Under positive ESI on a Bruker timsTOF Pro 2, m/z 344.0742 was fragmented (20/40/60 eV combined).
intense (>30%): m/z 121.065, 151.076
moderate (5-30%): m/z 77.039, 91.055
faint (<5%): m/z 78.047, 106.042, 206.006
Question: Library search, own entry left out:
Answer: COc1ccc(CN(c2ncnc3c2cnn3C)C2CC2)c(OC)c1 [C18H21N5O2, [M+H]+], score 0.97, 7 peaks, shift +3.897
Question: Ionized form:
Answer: [M+H]+
Question: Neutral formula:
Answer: C13H17N3O4S2
Question: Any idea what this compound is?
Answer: 2-{[(2,4-dimethoxyphenyl)methyl](methyl)amino}-1,3-thiazole-5-sulfonamide
Question: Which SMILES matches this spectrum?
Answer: COc1ccc(CN(C)c2ncc(S(N)(=O)=O)s2)c(OC)c1
